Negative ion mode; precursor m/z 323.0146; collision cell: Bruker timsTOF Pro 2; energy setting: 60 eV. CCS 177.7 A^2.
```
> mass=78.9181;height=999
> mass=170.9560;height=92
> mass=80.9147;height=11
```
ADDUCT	[M-H]-
NEUTRAL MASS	324.0222
FORMULA	C12H13BrN4O2
FRAGMENTS	170.9560 C5H4BrN2-, 78.9181 Br-
DIAGNOSTIC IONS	78.9181 = bromide
SMILES	CC(CC#N)N(C)C(=O)C(=O)Nc1cncc(Br)c1
